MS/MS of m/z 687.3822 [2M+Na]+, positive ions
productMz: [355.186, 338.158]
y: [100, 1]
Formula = C16H24N6O2
Instrument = Bruker timsTOF Pro 2
Collision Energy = 40 eV
Ccs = 260.8
